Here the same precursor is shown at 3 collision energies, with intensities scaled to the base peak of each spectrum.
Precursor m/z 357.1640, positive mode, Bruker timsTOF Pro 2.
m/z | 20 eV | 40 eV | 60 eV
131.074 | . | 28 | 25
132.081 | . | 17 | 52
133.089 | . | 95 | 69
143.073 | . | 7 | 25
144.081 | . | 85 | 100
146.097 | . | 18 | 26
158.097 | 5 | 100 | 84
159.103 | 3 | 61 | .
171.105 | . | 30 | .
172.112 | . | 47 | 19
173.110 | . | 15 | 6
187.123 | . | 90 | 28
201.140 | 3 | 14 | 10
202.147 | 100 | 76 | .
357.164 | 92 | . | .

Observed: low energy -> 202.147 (C13H18N2+) base peak; high energy -> 144.081 (C10H10N+) base peak.
1. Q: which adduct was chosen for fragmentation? [M+H]+
2. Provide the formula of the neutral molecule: C20H24N2O2S
3. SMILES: Cc1ccc(S(=O)(=O)N2c3ccc(C)cc3C3CN(C)CCC32)cc1
